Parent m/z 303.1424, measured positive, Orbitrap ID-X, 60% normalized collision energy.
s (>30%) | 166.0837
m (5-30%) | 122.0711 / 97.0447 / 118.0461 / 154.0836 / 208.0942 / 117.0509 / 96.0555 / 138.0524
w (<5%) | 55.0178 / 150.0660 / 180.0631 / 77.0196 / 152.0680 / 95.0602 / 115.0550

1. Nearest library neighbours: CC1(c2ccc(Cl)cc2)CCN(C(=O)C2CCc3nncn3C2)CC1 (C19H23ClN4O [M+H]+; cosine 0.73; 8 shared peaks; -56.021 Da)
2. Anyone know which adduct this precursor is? [M+H]+
3. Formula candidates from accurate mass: C15H23FO3S (-0.2 ppm), C13H17F3N4O (-1.1 ppm), C10H24ClFN4OS (+2.6 ppm); 19 CHNOPSFCl formulas within 5 ppm
4. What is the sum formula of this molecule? C13H17F3N4O
5. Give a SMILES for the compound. O=C(C1CCc2nncn2C1)N1CCC(C(F)(F)F)CC1
